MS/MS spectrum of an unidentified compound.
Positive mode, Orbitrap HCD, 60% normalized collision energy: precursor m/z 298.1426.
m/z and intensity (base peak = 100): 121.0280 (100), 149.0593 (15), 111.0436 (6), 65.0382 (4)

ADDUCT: [M+H-H2O]+
FORMULA: C18H21NO4
SMILES: CCOc1ccc(C(=O)NCC(O)(c2ccco2)C2CC2)cc1
